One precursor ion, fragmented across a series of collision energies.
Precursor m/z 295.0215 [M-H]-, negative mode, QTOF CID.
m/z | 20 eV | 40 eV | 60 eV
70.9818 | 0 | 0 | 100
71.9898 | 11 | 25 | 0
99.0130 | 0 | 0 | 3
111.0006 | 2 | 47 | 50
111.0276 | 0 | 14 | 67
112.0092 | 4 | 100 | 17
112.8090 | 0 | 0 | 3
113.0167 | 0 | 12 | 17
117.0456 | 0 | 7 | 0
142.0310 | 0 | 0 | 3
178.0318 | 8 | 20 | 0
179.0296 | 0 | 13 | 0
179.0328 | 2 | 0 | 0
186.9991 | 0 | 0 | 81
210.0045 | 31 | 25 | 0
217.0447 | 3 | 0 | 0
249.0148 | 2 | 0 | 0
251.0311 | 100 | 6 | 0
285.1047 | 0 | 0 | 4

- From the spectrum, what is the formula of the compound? C12H12N2O3S2
- Identify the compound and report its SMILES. CCc1ccc(C(=O)NCc2nc(C(=O)O)cs2)s1
